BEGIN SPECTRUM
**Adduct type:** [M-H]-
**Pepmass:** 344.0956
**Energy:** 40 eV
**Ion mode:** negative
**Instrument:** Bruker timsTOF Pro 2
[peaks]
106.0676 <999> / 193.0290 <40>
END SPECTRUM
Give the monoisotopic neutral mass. 345.1035. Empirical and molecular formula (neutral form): C18H19NO4S. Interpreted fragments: 106.0676 C7H8N-. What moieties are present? amide; benzene ring. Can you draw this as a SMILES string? Cc1ccc(NC(=O)CS(=O)Cc2cccc3c2OCCO3)cc1.
